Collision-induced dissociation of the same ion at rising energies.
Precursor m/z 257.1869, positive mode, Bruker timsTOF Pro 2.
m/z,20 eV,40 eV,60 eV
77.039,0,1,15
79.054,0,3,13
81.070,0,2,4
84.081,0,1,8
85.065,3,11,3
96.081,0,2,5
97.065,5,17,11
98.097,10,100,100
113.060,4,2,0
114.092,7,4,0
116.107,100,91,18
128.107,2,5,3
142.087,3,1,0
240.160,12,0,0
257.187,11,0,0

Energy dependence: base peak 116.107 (C6H14NO+) at low CE -> 98.097 (C6H12N+) at high CE.
Adduct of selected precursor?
[M+H]+
Major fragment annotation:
240.160 C13H22NO3+, 116.107 C6H14NO+, 98.097 C6H12N+, 97.065 C6H9O+, 85.065 C5H9O+, 79.054 C6H7+, 77.039 C6H5+
Anyone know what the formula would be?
C13H24N2O3
What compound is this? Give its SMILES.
CC1CN(C(=O)C2(CN)CCOCC2)CC(C)O1
Identify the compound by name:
1-[4-(2,6-dimethylmorpholine-4-carbonyl)oxan-4-yl]methanamine
